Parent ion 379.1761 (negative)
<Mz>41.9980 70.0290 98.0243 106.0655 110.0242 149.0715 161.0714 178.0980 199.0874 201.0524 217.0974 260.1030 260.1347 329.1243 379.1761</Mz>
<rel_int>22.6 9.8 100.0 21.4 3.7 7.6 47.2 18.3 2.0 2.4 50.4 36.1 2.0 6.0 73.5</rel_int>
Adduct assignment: [M-H]-
Composition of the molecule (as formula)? C21H24N4O3
Identify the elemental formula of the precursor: C21H23N4O3-
Substructure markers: 41.9980 = cyanate
Which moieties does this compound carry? amide, lactam, benzene ring, pyridine
Best-matching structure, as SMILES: O=C(CCNC(=O)C1CC(=O)N(Cc2ccccc2)C1)NCc1cccnc1
Which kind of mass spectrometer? Orbitrap ID-X
Collision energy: NCE 20/30/60 merged
